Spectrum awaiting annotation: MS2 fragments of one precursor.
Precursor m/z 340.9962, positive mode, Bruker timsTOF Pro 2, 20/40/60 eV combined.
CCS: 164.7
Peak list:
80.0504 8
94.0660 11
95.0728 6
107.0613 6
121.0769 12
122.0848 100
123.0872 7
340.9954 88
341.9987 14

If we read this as [M+H]+, the neutral should be 340.9962 - 1.0073 = 339.9889 Da.
Elemental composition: C13H13BrN2O2S, +2.4 ppm, RDBE 8.
Main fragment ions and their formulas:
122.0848 C7H10N2+, loss of C6H4BrO2S
121.0769 C7H9N2+, loss of C6H5BrO2S
107.0613 C6H7N2+, loss of C7H7BrO2S
94.0660 C6H8N+, loss of C7H6BrNO2S
Pretty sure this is Cc1ccc(NS(=O)(=O)c2ccccc2Br)c(C)n1 - formula checks out as C13H13BrN2O2S.
